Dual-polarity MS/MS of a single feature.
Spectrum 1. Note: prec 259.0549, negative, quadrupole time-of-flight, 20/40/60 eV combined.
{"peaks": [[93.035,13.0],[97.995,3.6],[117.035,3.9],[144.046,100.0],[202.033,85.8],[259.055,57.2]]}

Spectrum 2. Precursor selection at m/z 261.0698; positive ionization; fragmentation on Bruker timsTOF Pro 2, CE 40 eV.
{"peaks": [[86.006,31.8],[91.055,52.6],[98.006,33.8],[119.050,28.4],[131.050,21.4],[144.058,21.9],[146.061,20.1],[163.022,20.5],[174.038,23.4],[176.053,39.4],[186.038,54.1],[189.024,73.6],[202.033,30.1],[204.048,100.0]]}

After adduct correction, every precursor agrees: 260.0622 from 259.0549 as [M-H]-; 260.0625 from 261.0698 as [M+H]+.
Deduce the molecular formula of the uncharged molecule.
C13H12N2O2S
Annotated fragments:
from the [M+H]+ precursor, 204.048 C11H10NOS+, 186.038 C11H8NS+, 176.053 C10H10NS+, 91.055 C7H7+, 86.006 C3H4NS+
Deduced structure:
CNC(=O)c1cnc(C=Cc2ccc(O)cc2)s1
